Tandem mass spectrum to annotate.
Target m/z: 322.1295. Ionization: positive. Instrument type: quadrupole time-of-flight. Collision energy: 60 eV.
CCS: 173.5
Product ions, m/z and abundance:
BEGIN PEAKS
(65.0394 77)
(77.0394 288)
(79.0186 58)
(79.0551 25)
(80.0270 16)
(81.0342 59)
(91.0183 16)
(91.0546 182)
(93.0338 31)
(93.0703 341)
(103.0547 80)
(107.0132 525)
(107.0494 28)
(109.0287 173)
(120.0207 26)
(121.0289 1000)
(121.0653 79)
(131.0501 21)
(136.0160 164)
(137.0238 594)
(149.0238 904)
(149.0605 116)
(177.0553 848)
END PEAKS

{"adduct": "[M+H]+", "formula": "C16H19NO6", "smiles": "O=C(O)CC1COCCN1C(=O)c1ccc2c(c1)OCCCO2"}
